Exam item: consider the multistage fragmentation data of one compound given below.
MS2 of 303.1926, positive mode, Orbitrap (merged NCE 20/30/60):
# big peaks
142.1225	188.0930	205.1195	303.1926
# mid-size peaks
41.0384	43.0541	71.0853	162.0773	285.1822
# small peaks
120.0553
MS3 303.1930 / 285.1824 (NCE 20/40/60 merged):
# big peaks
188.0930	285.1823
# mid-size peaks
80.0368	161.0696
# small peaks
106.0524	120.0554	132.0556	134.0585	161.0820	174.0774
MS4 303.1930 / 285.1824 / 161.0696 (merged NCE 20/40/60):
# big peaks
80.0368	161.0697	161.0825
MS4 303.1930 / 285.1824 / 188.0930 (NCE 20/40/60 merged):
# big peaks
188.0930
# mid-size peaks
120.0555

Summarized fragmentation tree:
C15H23N6O+, minus H2O gives C15H21N6+, minus C8H14N gives C7H7N5+
C15H23N6O+, minus H2O gives C15H21N6+, minus C6H11N gives C9H10N5+
How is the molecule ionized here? [M+H]+
Formula: C15H22N6O
Output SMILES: c1ccnn1-c1ccc(NCCNC(=O)C(CC)CC)nn1
